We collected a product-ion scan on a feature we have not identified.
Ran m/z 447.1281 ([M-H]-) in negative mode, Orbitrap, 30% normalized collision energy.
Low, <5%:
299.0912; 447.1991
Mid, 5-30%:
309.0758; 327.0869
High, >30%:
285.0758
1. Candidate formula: C22H24O10
2. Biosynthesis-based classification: Shikimates and Phenylpropanoids > Flavonoids > Flavanones
3. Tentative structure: COc1ccc(C2CC(=O)c3c(O)cc(OC4OC(CO)C(O)C(O)C4O)cc3O2)cc1
4. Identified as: Isosakuranin
5. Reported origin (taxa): Prunus verecunda, Prunus leveilleana and others
